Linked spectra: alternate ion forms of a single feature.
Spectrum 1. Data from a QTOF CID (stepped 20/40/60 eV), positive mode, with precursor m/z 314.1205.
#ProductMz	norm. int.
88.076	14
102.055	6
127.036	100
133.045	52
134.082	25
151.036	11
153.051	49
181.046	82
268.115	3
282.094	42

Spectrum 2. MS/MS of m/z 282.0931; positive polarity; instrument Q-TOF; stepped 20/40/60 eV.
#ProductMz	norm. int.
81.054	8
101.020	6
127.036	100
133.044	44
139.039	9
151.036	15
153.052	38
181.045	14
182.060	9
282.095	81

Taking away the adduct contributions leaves 313.1132 from 314.1205 as [M+H]+, 313.1120 from 282.0931 as [M+H-CH3OH]+.
1. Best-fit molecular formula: C15H17F2NO4
2. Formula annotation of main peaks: from the [M+H]+ precursor, 282.094 C14H14F2NO3+; 181.046 C10H7F2O+; 153.051 C9H7F2+; 133.045 C9H6F+; 127.036 C7H5F2+
3. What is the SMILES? COCCN(CC(=O)O)C(=O)C1CC1c1c(F)cccc1F
